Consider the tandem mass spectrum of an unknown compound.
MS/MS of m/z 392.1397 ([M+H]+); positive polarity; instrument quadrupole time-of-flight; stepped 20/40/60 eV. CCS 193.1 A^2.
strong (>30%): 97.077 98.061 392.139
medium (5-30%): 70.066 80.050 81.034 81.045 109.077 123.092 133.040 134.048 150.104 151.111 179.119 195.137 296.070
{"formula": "C17H21N5O4S", "smiles": "CCn1cc(C2OCCCC2NS(=O)(=O)c2cnc3onc(C)c3c2)cn1"}
